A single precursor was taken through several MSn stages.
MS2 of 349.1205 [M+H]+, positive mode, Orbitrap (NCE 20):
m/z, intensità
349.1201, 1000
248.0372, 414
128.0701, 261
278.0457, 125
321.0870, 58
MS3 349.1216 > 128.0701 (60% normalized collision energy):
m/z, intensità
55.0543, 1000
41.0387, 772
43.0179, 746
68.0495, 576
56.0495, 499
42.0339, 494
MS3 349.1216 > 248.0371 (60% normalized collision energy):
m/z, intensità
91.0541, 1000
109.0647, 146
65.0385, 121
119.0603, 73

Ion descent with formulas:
C17H21N2O4S+ -(C11H11NO2S)-> C6H10NO2+
C17H21N2O4S+ -(C5H11NO)-> C12H10NO3S+
Formula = C17H20N2O4S
Smiles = C(=O)(c1ccn(S(=O)(=O)c2ccc(C)cc2)c1)N1CCC(CO)C1
Name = {1-[1-(4-methylbenzenesulfonyl)-1H-pyrrole-3-carbonyl]pyrrolidin-3-yl}methanol
